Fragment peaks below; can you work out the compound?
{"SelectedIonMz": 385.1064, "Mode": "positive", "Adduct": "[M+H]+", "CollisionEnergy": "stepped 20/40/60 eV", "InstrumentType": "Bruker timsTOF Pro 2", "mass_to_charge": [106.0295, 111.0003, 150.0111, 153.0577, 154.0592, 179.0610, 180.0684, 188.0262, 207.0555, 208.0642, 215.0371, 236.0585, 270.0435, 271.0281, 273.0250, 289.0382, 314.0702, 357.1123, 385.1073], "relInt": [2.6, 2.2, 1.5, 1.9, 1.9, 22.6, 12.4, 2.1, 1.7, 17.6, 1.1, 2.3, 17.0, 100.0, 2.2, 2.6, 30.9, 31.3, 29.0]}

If [M+H]+ is correct, the neutral compound is 385.1064 - 1.0073 = 384.0991 Da.
Mass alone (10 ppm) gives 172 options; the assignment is C19H17ClN4O3, error +0.5 ppm, RDBE 13.
Reading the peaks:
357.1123 C18H18ClN4O2+, loss of carbon monoxide (CO)
314.0702 C16H13ClN3O2+, loss of C3H5NO
271.0281 C14H8ClN2O2+, loss of C5H10N2O
270.0435 C14H9ClN3O+, loss of C5H9NO2
179.0610 C12H7N2+, loss of C7H11ClN2O3
Spectrum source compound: CC1C(=O)NCCN1C(=O)c1cc(-c2ccco2)n(-c2ccc(Cl)cc2)n1, C19H17ClN4O3.
